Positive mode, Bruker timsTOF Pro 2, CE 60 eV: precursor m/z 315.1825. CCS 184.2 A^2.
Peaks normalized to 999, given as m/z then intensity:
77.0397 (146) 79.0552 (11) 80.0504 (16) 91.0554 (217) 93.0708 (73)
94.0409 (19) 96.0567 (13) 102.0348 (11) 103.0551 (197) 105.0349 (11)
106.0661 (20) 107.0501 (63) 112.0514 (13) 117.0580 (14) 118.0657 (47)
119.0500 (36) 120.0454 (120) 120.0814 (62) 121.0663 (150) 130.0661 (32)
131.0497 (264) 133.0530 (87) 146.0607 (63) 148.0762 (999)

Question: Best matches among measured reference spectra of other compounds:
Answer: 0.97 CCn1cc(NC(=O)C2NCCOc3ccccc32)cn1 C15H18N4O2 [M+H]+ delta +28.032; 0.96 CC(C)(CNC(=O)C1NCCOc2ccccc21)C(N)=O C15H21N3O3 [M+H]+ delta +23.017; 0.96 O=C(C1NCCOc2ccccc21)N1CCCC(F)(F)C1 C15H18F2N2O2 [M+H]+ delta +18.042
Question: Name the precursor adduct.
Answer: [M+H]+
Question: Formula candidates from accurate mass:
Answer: C17H22N4O2 (+3.0 ppm), C12H23ClN8 (+5.7 ppm), C13H28ClFN2O3 (-6.4 ppm); 28 CHNOPSFCl formulas within 10 ppm
Question: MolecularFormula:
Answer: C17H22N4O2
Question: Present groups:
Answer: amide, secondary amine, benzene ring, pyrazole
Question: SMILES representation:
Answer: CC(C)Cn1cc(NC(=O)C2NCCOc3ccccc32)cn1
Question: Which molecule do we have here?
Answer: N-[1-(2-methylpropyl)-1H-pyrazol-4-yl]-2,3,4,5-tetrahydro-1,4-benzoxazepine-5-carboxamide
